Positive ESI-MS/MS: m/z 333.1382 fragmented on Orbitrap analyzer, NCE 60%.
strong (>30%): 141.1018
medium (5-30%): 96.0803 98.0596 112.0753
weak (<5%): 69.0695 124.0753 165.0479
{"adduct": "[M+H]+", "formula": "C16H20N4O2S", "fragments": "165.0479 C8H9N2S+, 141.1018 C7H13N2O+, 124.0753 C7H10NO+, 112.0753 C6H10NO+, 98.0596 C5H8NO+, 96.0803 C6H10N+", "smiles": "Cc1ccc2nc(NC(=O)CN3CCC(C(N)=O)CC3)sc2c1"}
